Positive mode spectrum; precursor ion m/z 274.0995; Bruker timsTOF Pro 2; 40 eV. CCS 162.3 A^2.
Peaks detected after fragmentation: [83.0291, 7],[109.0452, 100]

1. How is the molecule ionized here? [M+H]+
2. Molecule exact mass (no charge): 273.0914
3. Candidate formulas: C14H12FN3O2 (+3.2 ppm), C11H16ClF4N (+5.4 ppm), C17H11N3O (+7.4 ppm); 26 CHNOPSFCl formulas within 10 ppm
4. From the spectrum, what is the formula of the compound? C14H12FN3O2
5. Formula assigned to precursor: C14H13FN3O2+
6. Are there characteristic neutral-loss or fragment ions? 109.0452 = fluorobenzyl
7. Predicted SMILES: c1(-c2ccoc2C)nnc(NCc2ccc(F)cc2)o1
